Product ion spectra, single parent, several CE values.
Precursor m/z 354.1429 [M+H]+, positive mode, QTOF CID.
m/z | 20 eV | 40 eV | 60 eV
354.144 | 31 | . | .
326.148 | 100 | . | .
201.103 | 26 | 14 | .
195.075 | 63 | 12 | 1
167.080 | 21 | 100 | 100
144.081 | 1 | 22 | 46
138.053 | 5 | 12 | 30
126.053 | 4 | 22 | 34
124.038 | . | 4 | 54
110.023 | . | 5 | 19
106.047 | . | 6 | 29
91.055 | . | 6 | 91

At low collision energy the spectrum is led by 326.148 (C16H19F3N3O+); at high energy, 167.080 (C6H10F3N2+) takes over.
Q: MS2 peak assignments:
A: 326.148 C16H19F3N3O+; 195.075 C7H10F3N2O+; 167.080 C6H10F3N2+; 138.053 C5H7F3N+; 126.053 C4H7F3N+; 124.038 C4H5F3N+; 106.047 C4H6F2N+
Q: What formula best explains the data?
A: C17H18F3N3O2
Q: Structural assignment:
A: Cc1ccc(-c2cc(CN3CCN(CC(F)(F)F)C(=O)C3)on2)cc1
